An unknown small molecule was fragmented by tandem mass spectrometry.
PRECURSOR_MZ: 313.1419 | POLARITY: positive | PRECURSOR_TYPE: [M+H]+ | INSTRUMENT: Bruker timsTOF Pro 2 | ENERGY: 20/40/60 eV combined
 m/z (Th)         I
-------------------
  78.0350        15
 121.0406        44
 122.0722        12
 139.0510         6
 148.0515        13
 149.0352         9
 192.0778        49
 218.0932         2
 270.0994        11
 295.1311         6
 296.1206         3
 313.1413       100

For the [M+H]+ case the neutral comes to 313.1419 - 1.0073 = 312.1346 Da.
Of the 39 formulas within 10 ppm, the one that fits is C15H16N6O2 (+3.7 ppm, RDBE 11).
Assign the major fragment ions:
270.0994 C13H12N5O2+, loss of C2H5N
192.0778 C9H10N3O2+, loss of C6H7N3
149.0352 C7H5N2O2+, loss of C8H12N4
148.0515 C7H6N3O+, loss of C8H11N3O
122.0722 C6H8N3+, loss of C9H9N3O2
121.0406 C6H5N2O+, loss of C9H12N4O
78.0350 C5H4N+, loss of C10H13N5O2
Final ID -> NC(=O)c1ccc(C(=O)N2CCN(c3cnccn3)CC2)nc1 | C15H16N6O2
